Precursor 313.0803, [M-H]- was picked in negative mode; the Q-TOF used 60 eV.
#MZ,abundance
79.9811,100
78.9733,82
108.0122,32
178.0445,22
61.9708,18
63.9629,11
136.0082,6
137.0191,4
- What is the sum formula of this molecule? C12H18N4O2S2
- PRECURSOR_FORMULA: C12H17N4O2S2-
- Interpreted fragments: 178.0445 C8H8N3S-, 108.0122 C2H6NO2S-, 79.9811 H2NO2S-, 78.9733 HNO2S-, 61.9708 NOS-
- Give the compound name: N-[2-({2,5-dimethylthieno[2,3-d]pyrimidin-4-yl}amino)ethyl]ethane-1-sulfonamide
- Structure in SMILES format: CCS(=O)(=O)NCCNc1nc(C)nc2scc(C)c12
